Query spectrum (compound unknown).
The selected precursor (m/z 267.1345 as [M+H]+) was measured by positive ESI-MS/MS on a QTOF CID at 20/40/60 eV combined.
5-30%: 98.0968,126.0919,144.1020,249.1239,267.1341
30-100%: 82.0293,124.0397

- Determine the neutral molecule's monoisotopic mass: 266.1267
- What's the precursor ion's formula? C13H19N2O4+
- Identify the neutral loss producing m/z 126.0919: C6H7NO3
- Molecular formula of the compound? C13H18N2O4
- Structure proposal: Cc1noc(C)c1C(=O)N1CC(C(=O)O)CCC1C
